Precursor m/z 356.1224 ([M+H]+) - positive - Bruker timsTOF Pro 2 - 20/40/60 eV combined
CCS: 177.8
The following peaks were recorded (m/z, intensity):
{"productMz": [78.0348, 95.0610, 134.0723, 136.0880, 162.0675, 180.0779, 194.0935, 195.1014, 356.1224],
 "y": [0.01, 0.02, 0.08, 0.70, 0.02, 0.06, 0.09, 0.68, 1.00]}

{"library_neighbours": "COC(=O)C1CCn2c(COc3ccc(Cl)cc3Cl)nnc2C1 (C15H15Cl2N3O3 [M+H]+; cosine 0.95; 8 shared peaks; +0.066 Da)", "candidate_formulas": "C13H17F4N3O4 (-1.1 ppm), C12H18N7O4P (-1.9 ppm), C16H16F3N3O3 (+2.1 ppm), C9H22ClN9S2 (+6.5 ppm), C16H19ClF5N (+7.1 ppm); 86 CHNOPSFCl formulas within 10 ppm", "formula": "C16H16F3N3O3", "precursor_ion": "C16H17F3N3O3+", "smiles": "COC(=O)C1CCn2c(COc3cccc(C(F)(F)F)c3)nnc2C1", "name": "methyl 3-{[3-(trifluoromethyl)phenoxy]methyl}-5H,6H,7H,8H-[1,2,4]triazolo[4,3-a]pyridine-7-carboxylate"}
